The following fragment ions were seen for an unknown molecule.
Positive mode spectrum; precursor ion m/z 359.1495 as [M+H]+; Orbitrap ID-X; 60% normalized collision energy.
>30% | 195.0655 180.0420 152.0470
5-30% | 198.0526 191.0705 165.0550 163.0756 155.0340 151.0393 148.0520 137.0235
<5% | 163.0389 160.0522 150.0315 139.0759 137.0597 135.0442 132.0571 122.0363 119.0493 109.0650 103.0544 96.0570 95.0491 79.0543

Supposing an [M+H]+ ion, M works out to 359.1495 - 1.0073 = 358.1422 Da.
Note: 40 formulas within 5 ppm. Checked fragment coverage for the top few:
C17H23FO7 -1.6 ppm, 100%
C20H22O6 +1.6 ppm, 100%
C18H24F2O3S +2.2 ppm, 100%
C15H23ClN4O4 +4.0 ppm, 100%
Candidate C20H22O6 preferred (+1.6 ppm, RDBE 10); candidates such as C17H23FO7 achieve the same coverage only with more heteroatom kinds.
Key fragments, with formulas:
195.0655 C10H11O4+, loss of C10H12O2
191.0705 C11H11O3+, loss of C9H12O3
180.0420 C9H8O4+, loss of C11H15O2
165.0550 C9H9O3+, loss of C11H14O3
163.0756 C10H11O2+, loss of C10H12O4
152.0470 C8H8O3+, loss of C12H15O3
151.0393 C8H7O3+, loss of C12H16O3
148.0520 C9H8O2+, loss of C11H15O4
135.0442 C8H7O2+, loss of C12H16O4; methylenedioxybenzyl or methoxybenzoyl
Bond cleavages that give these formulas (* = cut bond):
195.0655 *C(=O)c1c(OC)cc(OC)cc1OC
191.0705 *C(=O)C=Cc1ccc(OC)c(OC)c1
165.0550 *c1c(OC)cc(OC)cc1OC
163.0756 *C=Cc1ccc(OC)c(OC)c1
This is 3,4,2',4',6'-PENTAMETHOXYCHALCONE (C20H22O6): COc1cc(OC)c(C(=O)C=Cc2ccc(OC)c(OC)c2)c(OC)c1
Which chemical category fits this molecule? Phenylpropanoids and polyketides / Linear 1,3-diarylpropanoids
